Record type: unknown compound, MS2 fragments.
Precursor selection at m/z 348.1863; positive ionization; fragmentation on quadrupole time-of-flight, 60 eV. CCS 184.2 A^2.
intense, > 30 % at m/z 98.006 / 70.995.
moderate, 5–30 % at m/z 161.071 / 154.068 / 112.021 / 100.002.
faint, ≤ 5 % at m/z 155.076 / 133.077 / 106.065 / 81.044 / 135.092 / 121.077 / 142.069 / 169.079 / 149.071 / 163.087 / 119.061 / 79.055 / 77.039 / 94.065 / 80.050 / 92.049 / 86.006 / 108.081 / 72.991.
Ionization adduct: [M+H]+. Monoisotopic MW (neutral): 347.1780. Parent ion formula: C17H26N5OS+. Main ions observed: 161.071 C9H9N2O+; 155.076 C8H13NS+; 154.068 C8H12NS+; 112.021 C5H6NS+; 98.006 C4H4NS+. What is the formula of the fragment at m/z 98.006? C4H4NS+. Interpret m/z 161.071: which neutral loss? C8H17N3S. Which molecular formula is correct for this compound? C17H25N5OS. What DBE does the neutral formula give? 8. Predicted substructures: amide; secondary amine; pyrazole; thiazole. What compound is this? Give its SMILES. CC(C)(C)c1nc(CNCC2CCn3ncc(C(N)=O)c3C2)cs1.
